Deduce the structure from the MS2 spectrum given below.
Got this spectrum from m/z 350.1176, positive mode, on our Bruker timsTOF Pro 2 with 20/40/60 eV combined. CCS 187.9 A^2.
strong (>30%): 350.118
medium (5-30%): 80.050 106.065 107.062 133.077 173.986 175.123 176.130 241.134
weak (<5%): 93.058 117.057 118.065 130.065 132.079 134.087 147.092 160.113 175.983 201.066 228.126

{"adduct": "[M+H]+", "neutral_mass": "349.1096", "precursor_ion": "C16H20N3O4S+", "fragments": "241.134 C15H17N2O+, 175.123 C11H15N2+, 173.986 C5H4NO4S+, 107.062 C6H7N2+, 80.050 C5H6N+", "formula": "C16H19N3O4S", "rdbe": "9", "groups": "amide, sulfonamide, pyridine, furan", "smiles": "NS(=O)(=O)c1cc(C(=O)N2CCCCCC2c2ccncc2)co1"}
